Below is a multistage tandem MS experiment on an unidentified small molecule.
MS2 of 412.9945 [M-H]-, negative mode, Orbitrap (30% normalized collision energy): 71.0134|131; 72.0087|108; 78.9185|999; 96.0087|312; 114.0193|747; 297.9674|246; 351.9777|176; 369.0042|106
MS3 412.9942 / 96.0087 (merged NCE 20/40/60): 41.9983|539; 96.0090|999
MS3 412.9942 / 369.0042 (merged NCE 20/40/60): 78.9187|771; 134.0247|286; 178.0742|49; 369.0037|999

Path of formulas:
C16H12BrF2N2O4-, minus C12H10BrF2NO2 gives C4H2NO2-
C16H12BrF2N2O4-, minus CO2 gives C15H12BrF2N2O2-
Formula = C16H13BrF2N2O4
Smiles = NC(CC(=O)Nc1ccc(Oc2cc(F)c(F)cc2Br)cc1)C(=O)O
